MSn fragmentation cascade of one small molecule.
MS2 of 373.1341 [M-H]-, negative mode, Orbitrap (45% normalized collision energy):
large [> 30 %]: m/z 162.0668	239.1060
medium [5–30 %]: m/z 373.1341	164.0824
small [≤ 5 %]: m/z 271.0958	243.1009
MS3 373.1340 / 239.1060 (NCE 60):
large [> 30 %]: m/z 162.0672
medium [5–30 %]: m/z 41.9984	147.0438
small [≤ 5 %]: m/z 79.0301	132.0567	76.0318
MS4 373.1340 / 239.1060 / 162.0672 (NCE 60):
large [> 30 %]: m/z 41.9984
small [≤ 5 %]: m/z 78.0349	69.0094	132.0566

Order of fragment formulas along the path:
C18H21N4O3S-, minus C4H8NO2S gives C14H13N3O-, minus C6H5 gives C8H8N3O-
Molecular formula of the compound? C18H22N4O3S. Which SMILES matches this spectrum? Cc1c(NC(=O)c2ccc(S(=O)(=O)N3CCCC3)cc2)n[nH]c1C1CC1.
